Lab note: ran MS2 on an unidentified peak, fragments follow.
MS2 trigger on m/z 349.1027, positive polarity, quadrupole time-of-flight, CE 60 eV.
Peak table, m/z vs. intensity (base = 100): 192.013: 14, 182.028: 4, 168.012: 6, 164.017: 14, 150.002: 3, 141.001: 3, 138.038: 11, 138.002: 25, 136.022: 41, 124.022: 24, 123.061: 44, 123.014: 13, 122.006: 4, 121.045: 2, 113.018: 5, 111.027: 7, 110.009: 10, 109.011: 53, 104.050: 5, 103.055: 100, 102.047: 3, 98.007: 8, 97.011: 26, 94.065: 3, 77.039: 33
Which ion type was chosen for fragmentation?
[M+H]+
Neutral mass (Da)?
348.0944
What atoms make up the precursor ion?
C17H18FN2O3S+
Determine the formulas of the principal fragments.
123.061 C8H8F+; 103.055 C8H7+; 77.039 C6H5+
Formula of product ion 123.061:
C8H8F+
Which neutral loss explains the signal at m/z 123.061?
C9H10N2O3S
Which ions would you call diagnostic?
77.039 = phenyl
Best-fit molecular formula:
C17H17FN2O3S
What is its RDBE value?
10
Detected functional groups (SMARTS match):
carboxylic acid; lactam; benzene ring; thiazole; aryl fluoride
Please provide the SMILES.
O=C(O)C1CCC(=O)N(CCc2cccc(F)c2)C1c1cscn1
